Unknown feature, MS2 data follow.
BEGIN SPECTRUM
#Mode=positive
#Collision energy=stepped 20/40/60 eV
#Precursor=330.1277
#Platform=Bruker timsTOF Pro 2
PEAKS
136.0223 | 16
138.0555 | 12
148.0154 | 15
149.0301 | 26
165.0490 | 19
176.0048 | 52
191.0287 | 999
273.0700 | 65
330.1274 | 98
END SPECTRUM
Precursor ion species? [M+H]+
Exact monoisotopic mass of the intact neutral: 329.1198
Report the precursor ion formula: C17H20N3O2S+
Can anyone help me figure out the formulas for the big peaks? 273.0700 C14H13N2O2S+, 191.0287 C9H7N2OS+, 176.0048 C8H4N2OS+
State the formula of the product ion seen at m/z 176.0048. C8H4N2OS+
Fragment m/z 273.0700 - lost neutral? C3H7N
Identify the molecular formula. C17H19N3O2S
Anyone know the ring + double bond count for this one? 10
What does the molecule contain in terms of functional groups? amide; benzene ring; thiazole
Best-matching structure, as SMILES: Cn1c(=NC(=O)C2(C(=O)NC3CC3)CCC2)sc2ccccc21
